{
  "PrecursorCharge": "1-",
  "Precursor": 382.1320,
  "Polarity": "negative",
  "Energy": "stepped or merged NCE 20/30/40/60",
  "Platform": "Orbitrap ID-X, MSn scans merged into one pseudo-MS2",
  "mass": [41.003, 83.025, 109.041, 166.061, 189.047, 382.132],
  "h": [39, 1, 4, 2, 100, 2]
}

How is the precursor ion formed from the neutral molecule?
[M-H]-
State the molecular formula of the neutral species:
C19H18FN5O3
Substructures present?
amide; benzene ring; pyrimidine; aryl fluoride
What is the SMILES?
Cc1cc(=O)n(CC(=O)NCCn2nc(-c3ccc(F)cc3)ccc2=O)cn1
